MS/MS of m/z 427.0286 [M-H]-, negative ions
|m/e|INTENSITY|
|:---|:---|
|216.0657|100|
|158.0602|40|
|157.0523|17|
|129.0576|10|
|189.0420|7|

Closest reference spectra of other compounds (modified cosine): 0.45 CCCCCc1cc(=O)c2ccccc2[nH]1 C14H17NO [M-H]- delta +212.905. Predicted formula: C20H17BrN2O4. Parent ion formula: C20H16BrN2O4-. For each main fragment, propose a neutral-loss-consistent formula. 216.0657 C12H10NO3-; 158.0602 C10H8NO-; 157.0523 C10H7NO-. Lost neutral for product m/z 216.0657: C8H6BrNO. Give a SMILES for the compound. O=C(COc1cc(C(=O)OC)nc2ccc(C)cc12)Nc1ccc(Br)cc1. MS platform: Orbitrap ID-X. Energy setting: NCE 60%.
